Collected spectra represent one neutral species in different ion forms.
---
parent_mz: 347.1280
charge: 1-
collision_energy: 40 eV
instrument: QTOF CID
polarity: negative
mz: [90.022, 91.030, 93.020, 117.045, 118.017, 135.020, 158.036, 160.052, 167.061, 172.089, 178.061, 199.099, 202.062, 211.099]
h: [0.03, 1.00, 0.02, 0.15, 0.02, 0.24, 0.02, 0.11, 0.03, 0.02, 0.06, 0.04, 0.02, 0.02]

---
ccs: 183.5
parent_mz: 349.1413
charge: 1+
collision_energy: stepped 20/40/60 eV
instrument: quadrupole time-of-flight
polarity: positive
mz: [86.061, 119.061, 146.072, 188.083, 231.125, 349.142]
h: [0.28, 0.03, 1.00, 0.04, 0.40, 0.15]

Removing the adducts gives 348.1353 from 347.1280 as [M-H]-, 348.1340 from 349.1413 as [M+H]+.
{"formula": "C18H16N6O2", "fragments": "from the [M+H]+ precursor, 231.125 C12H15N4O+; 188.083 C10H10N3O+; 146.072 C8H8N3+; 119.061 C7H7N2+; 86.061 C4H8NO+", "smiles": "N#Cc1c[nH]c(C(=O)N2CCOCC2c2ncnn2-c2ccccc2)c1", "name": "5-[3-(1-phenyl-1H-1,2,4-triazol-5-yl)morpholine-4-carbonyl]-1H-pyrrole-3-carbonitrile"}
